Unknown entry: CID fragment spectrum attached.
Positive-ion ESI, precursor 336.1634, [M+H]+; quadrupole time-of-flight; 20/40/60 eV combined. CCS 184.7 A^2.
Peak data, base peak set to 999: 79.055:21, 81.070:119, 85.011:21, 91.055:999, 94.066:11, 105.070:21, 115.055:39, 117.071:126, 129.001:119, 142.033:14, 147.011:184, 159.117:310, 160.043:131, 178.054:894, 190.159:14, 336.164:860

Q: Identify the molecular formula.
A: C18H25NO3S
Q: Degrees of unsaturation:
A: 7
Q: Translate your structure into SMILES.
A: CN(C(=O)C1CCS(=O)(=O)C1)C1CCC(c2ccccc2)CC1
Q: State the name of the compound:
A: N-methyl-1,1-dioxo-N-(4-phenylcyclohexyl)-1lambda6-thiolane-3-carboxamide
